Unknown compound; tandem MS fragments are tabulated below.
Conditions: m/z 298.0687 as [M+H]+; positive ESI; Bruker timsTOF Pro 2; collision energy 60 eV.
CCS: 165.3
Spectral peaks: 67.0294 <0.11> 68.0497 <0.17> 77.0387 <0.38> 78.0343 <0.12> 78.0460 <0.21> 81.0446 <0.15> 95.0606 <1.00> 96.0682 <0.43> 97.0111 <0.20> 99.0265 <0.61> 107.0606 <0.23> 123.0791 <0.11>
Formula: C12H15N3O2S2
Smiles: CCc1ccc(S(=O)(=O)Nc2nc(C)cc(C)n2)s1
